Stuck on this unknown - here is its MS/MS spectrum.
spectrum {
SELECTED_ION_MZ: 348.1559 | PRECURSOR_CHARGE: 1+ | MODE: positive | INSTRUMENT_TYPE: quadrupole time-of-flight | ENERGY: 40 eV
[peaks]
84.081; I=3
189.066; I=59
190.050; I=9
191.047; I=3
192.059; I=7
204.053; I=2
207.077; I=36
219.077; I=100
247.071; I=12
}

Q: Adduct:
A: [M+H]+
Q: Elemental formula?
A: C17H21N3O5
Q: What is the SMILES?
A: COc1cc2ncn(CC(=O)NCC3CCCO3)c(=O)c2cc1OC
